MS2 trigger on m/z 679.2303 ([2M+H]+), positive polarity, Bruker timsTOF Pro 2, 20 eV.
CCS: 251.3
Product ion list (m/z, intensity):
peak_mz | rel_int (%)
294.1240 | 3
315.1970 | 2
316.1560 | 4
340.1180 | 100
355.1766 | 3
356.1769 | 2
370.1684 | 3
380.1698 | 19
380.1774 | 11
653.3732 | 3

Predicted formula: C19H17NO5
